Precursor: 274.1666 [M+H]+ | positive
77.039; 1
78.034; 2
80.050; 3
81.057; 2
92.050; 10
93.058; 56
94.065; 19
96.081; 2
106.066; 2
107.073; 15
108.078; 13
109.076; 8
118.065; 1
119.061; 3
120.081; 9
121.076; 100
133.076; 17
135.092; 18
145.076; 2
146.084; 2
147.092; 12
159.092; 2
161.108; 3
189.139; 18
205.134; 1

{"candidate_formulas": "C14H19N5O (+1.3 ppm), C11H20FN5O2 (-2.9 ppm), C12H24N3O2P (-4.7 ppm), C8H21F2N5O3 (-7.0 ppm); 9 CHNOPSFCl formulas within 10 ppm", "formula": "C14H19N5O", "precursor_ion": "C14H20N5O+", "groups": "alcohol; pyridine; piperidine", "smiles": "Cc1cc(N2CCCC(O)(Cn3ccnn3)C2)ccn1", "instrument": "Bruker timsTOF Pro 2", "collision_energy": "60 eV", "ccs": "161.2"}
